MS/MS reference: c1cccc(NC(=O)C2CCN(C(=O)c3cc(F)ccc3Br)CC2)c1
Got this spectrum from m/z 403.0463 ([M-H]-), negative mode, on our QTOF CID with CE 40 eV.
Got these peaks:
above 30% of base peak: 78.9191 [Br-]; 92.0513. 5-30%: 186.0920 [C12H12NO-].
CCS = 189.8
